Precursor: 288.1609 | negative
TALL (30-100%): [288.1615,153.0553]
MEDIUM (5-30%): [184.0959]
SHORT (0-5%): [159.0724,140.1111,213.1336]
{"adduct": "[M-H]-", "candidate_formulas": "C17H23NO3 (+1.3 ppm), C12H24ClN5O (+4.3 ppm), C10H20FN7O2 (+6.7 ppm); 11 CHNOPSFCl formulas within 10 ppm", "formula": "C17H23NO3", "fragments": "184.0959 C9H14NO3-; 153.0553 C8H9O3-", "groups": "carboxylic acid; amide; benzene ring", "smiles": "C1CC(C(=O)O)CCC1C(=O)N(C)C(C)c1ccccc1", "instrument": "Bruker timsTOF Pro 2", "collision_energy": "40 eV", "ccs": "178.5"}
